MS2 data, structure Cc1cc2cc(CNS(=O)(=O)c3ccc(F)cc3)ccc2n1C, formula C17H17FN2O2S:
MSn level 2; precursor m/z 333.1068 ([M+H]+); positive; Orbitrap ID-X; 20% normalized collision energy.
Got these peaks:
# Product m/z, int, annotation
333.1066, 100, C17H18FN2O2S+
188.0173, 14, C7H7FNO2S+
158.9908, 11, C6H4FO2S+
158.0960, 77, C11H12N+
146.0959, 96, C10H12N+
